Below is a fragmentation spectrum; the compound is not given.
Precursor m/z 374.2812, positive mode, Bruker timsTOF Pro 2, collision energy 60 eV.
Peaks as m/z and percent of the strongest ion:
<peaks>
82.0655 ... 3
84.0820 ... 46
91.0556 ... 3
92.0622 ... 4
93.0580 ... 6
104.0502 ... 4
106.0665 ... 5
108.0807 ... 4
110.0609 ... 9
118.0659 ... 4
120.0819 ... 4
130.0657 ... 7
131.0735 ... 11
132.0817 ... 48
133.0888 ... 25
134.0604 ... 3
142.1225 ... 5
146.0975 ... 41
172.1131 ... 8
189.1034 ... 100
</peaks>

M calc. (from [M+H]+): 374.2812 - 1.0073 = 373.2739 Da
Searched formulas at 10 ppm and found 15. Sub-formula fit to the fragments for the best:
C22H35N3O2 +2.7 ppm, 98%
C27H35N -8.1 ppm, 65%
C18H31N9 +9.9 ppm, 66%
m/z 189.1034 fits C11H13N2O+ from C22H35N3O2 but has no sub-formula in C18H31N9.
Top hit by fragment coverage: C22H35N3O2 [+2.7 ppm, RDBE 7]
So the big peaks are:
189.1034 C11H13N2O+, loss of C11H23NO
146.0975 C10H12N+, loss of C12H24N2O2
133.0888 C9H11N+, loss of C13H25N2O2
132.0817 C9H10N+, loss of C13H26N2O2
84.0820 C5H10N+, loss of C17H26N2O2; tetrahydropyridinium (piperidine type)
Substructures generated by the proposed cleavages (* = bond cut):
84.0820 *C1CCN(*)CC1
Output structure CN(c1ccccc1)C1CCN(C(=O)NCC2CCOC2C(C)(C)C)CC1, formula C22H35N3O2.
